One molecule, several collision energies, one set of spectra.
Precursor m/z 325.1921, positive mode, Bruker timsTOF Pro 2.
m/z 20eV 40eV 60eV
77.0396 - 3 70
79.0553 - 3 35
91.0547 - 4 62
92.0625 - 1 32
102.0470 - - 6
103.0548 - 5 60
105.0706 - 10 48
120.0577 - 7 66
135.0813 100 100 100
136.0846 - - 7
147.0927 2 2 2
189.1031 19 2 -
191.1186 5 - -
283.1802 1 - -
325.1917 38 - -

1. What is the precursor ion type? [M+H]+
2. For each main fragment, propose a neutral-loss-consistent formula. 189.1031 C11H13N2O+; 135.0813 C9H11O+; 120.0577 C8H8O+; 105.0706 C8H9+; 103.0548 C8H7+; 92.0625 C7H8+; 91.0547 C7H7+; 79.0553 C6H7+
3. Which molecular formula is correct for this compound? C20H24N2O2
4. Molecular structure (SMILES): COc1cc(CN2CCc3c(cccc3NC(C)=O)C2)ccc1C
